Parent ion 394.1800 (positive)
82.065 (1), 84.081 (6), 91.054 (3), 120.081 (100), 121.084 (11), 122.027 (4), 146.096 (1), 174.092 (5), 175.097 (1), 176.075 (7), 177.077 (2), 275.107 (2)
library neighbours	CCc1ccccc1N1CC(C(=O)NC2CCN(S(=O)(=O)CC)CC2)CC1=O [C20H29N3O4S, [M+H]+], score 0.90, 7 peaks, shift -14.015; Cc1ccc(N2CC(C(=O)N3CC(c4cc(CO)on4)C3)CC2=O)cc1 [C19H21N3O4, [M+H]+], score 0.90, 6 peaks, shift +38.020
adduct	[M+H]+
formula	C19H27N3O4S
fragments	176.075 C7H14NO2S+; 174.092 C11H12NO+; 122.027 C3H8NO2S+; 120.081 C8H10N+; 84.081 C5H10N+
smiles	CCS(=O)(=O)N1CCC(NC(=O)C2CC(=O)N(c3ccc(C)cc3)C2)CC1
instrument	Bruker timsTOF Pro 2
collision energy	40 eV
ccs	188.9
